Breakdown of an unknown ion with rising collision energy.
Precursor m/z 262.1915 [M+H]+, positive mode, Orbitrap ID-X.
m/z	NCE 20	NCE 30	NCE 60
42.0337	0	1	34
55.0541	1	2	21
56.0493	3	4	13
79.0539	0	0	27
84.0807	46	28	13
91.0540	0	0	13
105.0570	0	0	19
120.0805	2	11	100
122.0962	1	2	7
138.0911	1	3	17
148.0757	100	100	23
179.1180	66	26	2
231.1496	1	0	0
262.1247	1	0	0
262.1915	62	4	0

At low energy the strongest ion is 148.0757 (C9H10NO+), but at high energy 120.0805 (C8H10N+) outgrows it.
{"fragments": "179.1180 C10H15N2O+; 148.0757 C9H10NO+; 120.0805 C8H10N+; 105.0570 C7H7N+; 91.0540 C7H7+; 84.0807 C5H10N+; 79.0539 C6H7+; 56.0493 C3H6N+", "formula": "C15H23N3O", "smiles": "CN(C)c1cccc(C(=O)N(C)C2CCNCC2)c1"}
